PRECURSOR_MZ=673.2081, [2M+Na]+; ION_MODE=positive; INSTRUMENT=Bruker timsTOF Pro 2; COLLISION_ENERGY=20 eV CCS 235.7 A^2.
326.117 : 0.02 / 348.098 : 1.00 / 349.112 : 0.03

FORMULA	C14H19N3O4S
PRECURSOR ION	C28H38N6NaO8S2+
FRAGMENTS	348.098 C14H19N3NaO4S+
